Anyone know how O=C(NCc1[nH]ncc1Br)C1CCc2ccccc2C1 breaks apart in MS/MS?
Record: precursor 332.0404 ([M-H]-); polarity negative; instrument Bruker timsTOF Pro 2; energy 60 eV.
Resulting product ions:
pic 144.9407 / 1000 C3H2BrN2-, pic 78.9192 / 949 Br-, pic 117.9289 / 180, pic 173.9674 / 147 C4H5BrN3-, pic 156.0837 / 54 C11H10N-, pic 174.0942 / 27 C11H12NO-, pic 154.0656 / 22 C11H8N-, pic 157.0655 / 20 C11H9O-
